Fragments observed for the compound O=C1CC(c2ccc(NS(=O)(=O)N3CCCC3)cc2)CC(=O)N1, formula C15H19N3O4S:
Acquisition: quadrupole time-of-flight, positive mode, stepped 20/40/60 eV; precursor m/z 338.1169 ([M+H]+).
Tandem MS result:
Abundant (> 30 %):
105.0704 [C8H9+], 132.0813 [C9H10N+], 133.0684, 203.0819 [C11H11N2O2+], 274.1552, 338.1173 [C15H20N3O4S+]
Less abundant (5–30 %):
117.0576 [C8H7N+], 146.0605 [C9H8NO+]
